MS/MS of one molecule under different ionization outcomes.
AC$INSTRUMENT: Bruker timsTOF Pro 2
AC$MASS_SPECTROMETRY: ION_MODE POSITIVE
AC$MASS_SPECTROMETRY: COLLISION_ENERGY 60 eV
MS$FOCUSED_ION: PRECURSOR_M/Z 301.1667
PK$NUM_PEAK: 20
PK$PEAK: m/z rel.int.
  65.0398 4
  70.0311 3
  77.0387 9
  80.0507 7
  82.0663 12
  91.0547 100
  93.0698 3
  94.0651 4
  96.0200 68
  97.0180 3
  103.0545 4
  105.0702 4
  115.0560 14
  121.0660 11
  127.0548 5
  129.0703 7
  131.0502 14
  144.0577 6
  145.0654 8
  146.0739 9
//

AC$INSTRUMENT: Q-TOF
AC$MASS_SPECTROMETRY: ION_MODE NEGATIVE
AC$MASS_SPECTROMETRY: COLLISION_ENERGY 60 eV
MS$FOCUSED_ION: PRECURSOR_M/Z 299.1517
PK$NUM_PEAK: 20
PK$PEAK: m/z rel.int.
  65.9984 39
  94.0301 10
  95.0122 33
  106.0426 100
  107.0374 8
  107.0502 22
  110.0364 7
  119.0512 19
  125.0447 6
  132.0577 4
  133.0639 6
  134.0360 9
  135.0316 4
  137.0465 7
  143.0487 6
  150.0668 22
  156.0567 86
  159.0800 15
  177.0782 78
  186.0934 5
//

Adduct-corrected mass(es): 300.1594 from 301.1667 as [M+H]+, 300.1590 from 299.1517 as [M-H]-.
- What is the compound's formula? C16H20N4O2
- Main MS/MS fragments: from the [M+H]+ precursor, 131.0502 C9H7O+; 115.0560 C9H7+; 96.0200 C3H2N3O+; 91.0547 C7H7+; 82.0663 C5H8N+
- In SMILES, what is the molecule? c1cccc(OC)c1CC1CCN(C(=O)c2c[nH]nn2)CC1
- Compound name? 4-[(2-methoxyphenyl)methyl]-1-(1H-1,2,3-triazole-4-carbonyl)piperidine
